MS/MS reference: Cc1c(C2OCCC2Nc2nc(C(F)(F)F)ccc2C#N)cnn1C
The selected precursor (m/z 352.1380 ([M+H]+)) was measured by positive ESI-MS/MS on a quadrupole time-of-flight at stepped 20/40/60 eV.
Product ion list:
109.0766:12 153.0263:18 180.0374:34 200.0434:49 228.0385:15 238.0594:14 256.0698:45 352.1391:100
CCS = 176.4
